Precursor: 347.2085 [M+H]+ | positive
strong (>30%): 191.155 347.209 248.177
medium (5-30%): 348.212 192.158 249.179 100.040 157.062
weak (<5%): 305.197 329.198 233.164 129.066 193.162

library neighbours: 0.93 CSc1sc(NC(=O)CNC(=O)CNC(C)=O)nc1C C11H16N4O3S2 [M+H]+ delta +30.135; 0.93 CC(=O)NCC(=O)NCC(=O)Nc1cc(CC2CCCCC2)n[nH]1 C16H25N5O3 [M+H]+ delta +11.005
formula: C18H26N4O3
fragments: 329.198 C18H25N4O2+, 305.197 C16H25N4O2+, 248.177 C14H22N3O+, 191.155 C12H19N2+, 157.062 C6H9N2O3+, 100.040 C4H6NO2+
smiles: CC(=O)NCC(=O)NCC(=O)Nc1cccc(N2CCCCCC2)c1
instrument: Bruker timsTOF Pro 2
collision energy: 20 eV
ccs: 181.5
